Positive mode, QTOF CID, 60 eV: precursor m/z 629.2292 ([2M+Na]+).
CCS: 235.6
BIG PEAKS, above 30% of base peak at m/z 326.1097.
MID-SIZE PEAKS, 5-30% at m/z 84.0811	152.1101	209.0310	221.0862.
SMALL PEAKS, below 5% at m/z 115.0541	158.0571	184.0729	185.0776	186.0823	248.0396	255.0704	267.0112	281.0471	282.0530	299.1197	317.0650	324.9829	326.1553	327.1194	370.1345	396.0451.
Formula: C13H16F3N3O2
Name: 1-cyclopropanecarbonyl-2-[5-(2,2,2-trifluoroethyl)-1,3,4-oxadiazol-2-yl]piperidine
Smiles: O=C(C1CC1)N1CCCCC1c1nnc(CC(F)(F)F)o1
